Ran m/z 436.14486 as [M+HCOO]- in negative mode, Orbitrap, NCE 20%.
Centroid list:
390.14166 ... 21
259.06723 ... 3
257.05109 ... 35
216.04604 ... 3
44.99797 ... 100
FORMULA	C21H21N5OS
SMILES	O=C(CSc1nnc2n1CCN2c1ccccc1)N1CCCc2ccccc21
